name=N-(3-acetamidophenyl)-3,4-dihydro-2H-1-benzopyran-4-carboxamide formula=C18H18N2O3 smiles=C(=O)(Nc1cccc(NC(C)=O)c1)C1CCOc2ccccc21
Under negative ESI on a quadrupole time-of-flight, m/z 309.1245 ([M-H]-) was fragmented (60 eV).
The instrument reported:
(66.0353, 8); (106.0426, 13); (107.0619, 100); (117.0338, 8); (131.0502, 14); (133.0406, 38); (133.0659, 42); (149.0725, 5); (159.0450, 4)
